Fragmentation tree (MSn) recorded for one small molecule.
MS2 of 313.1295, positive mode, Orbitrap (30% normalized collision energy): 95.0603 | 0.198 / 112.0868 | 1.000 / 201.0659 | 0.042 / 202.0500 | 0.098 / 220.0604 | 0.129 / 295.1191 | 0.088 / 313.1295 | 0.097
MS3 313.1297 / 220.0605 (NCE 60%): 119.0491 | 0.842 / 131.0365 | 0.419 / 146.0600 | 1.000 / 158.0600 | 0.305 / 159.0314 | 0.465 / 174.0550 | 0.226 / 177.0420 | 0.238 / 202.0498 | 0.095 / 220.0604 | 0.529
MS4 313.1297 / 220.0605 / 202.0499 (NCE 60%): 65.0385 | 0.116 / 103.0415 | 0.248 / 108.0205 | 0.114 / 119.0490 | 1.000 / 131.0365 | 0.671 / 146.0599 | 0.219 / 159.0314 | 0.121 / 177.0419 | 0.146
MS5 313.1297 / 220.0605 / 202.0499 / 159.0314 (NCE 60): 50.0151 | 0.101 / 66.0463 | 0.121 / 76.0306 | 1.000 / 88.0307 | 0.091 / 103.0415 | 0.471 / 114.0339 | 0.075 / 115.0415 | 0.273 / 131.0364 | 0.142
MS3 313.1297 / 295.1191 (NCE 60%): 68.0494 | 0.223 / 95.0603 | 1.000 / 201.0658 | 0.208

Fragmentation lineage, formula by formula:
C16H17N4O3+, minus H2O gives C16H15N4O2+
Which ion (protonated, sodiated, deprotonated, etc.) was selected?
[M+H]+
So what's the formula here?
C16H16N4O3
Structural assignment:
COc1ccc2c(=O)c(C(=O)NCCc3cnc[nH]3)c[nH]c2c1
